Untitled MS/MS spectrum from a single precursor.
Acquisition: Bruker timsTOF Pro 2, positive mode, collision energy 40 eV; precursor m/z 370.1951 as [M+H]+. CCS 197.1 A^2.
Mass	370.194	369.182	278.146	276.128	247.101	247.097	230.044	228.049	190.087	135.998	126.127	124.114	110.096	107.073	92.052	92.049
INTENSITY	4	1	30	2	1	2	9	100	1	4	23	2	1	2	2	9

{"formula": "C21H27N3OS", "smiles": "CN1CCC(C)(CNC(=O)c2ccc(SCc3cccnc3)cc2)CC1"}
